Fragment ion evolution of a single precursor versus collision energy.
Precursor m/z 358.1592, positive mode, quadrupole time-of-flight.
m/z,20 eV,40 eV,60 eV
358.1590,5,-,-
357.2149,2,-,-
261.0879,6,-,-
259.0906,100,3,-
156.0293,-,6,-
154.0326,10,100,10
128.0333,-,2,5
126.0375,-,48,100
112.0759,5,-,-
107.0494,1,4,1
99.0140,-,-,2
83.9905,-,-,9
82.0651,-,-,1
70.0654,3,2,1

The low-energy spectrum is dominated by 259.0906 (C14H15N2OS+), the high-energy spectrum by 126.0375 (C6H8NS+).
Adduct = [M+H]+
Fragments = 259.0906 C14H15N2OS+; 154.0326 C7H8NOS+; 126.0375 C6H8NS+
Formula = C19H23N3O2S
Smiles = CCCc1ncc(C(=O)Nc2ccc(CN(C(C)=O)C3CC3)cc2)s1
